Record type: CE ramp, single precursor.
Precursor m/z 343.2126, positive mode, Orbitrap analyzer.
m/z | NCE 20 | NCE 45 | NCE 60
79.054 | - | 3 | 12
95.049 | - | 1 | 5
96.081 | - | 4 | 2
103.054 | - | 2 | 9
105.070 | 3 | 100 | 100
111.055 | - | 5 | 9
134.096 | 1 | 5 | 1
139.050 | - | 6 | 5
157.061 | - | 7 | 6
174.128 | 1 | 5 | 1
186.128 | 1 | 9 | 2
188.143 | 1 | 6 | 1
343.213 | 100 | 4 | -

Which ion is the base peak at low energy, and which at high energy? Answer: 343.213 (C19H27N4O2+) and 105.070 (C8H9+), respectively.
Note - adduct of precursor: [M+H]+
For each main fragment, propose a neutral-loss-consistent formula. 105.070 C8H9+, 79.054 C6H7+
Which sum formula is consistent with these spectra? C19H26N4O2
In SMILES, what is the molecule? O=C1CCC(C(=O)NCC2CCN(CCc3ccccc3)C2)=NN1C
